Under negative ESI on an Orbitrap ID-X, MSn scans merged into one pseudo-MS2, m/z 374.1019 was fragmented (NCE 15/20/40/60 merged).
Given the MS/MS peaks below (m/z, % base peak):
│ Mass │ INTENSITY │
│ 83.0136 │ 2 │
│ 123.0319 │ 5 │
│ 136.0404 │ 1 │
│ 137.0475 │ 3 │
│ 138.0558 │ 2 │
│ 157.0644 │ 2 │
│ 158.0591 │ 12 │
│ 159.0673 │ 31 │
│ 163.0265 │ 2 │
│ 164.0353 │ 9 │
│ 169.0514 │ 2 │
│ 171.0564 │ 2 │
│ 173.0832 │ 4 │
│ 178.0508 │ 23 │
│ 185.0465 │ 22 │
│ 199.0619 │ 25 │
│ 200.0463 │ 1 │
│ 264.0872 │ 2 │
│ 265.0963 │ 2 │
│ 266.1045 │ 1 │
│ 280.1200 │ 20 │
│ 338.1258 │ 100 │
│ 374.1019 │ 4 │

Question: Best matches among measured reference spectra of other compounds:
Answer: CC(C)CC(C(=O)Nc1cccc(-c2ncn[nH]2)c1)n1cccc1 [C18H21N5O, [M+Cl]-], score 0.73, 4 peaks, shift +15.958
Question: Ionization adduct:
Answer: [M+Cl]-
Question: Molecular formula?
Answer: C17H17N5O3
Question: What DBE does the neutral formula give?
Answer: 12
Question: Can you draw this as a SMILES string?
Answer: c1(C)cc(=O)c(OC)cn1CC(=O)Nc1cccc(-c2ncn[nH]2)c1
